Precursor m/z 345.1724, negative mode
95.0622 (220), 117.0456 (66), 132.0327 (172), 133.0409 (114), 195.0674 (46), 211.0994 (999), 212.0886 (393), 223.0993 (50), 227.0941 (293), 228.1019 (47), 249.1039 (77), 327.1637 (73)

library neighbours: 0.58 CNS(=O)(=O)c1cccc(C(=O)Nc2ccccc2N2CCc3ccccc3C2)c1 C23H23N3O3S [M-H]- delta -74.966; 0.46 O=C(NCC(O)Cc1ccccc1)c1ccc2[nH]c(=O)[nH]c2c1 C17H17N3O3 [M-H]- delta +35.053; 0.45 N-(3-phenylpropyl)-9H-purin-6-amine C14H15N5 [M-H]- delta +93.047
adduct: [M-H]-
candidate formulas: C21H22N4O (+0.9 ppm), C19H27N2O2P (-3.9 ppm), C14H19FN10 (+5.4 ppm); 46 CHNOPSFCl formulas within 10 ppm
formula: C21H22N4O
fragments: 327.1637 C21H19N4-, 249.1039 C16H13N2O-, 227.0941 C12H11N4O-, 211.0994 C12H11N4-, 133.0409 C7H5N2O-, 132.0327 C7H4N2O-, 117.0456 C7H5N2-, 95.0622 C5H7N2-
smiles: Cc1[nH]nc(C(=O)Nc2ccccc2N2CCc3ccccc3C2)c1C
name: 4,5-dimethyl-N-[2-(1,2,3,4-tetrahydroisoquinolin-2-yl)phenyl]-1H-pyrazole-3-carboxamide
instrument: Bruker timsTOF Pro 2
collision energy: 40 eV
ccs: 189.7
